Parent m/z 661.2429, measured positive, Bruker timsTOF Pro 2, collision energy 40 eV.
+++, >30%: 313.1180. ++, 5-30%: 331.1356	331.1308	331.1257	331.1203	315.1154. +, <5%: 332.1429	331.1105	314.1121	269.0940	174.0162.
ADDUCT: [2M+H]+
FORMULA: C15H17F3N2O3
SMILES: O=C(O)CCC1CCCN(C(=O)c2ncccc2C(F)(F)F)C1
NAME: 3-{1-[3-(trifluoromethyl)pyridine-2-carbonyl]piperidin-3-yl}propanoic acid
